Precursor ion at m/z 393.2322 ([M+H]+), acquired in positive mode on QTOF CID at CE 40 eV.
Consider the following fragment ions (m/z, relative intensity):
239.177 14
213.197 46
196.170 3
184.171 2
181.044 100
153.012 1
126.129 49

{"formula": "C20H32N4O2S", "smiles": "O=C(Nc1nc2c(s1)CCCC2)N1CCC(CCCN2CCOCC2)CC1"}
